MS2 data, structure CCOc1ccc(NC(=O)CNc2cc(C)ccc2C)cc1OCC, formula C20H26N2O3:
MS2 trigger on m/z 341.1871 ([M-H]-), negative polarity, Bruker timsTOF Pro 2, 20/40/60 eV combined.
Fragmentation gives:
121.0173;306
122.0250;339
149.0120;999
150.0197;670
178.0510;488 C9H8NO3-
283.1097;634 C16H15N2O3-
312.1484;957 C18H20N2O3-
341.1876;900 C20H25N2O3-
CCS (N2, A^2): 197.4
